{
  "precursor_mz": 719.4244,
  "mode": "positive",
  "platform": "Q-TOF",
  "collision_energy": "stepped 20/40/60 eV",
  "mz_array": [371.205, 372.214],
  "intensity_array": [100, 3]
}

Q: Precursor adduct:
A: [2M+Na]+
Q: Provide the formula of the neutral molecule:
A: C18H28N4O3
Q: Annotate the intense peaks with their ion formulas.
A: 371.205 C18H28N4NaO3+
Q: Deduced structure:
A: Cc1noc(C2CCN(CC(=O)N3CCOC4CCCCC43)CC2)n1
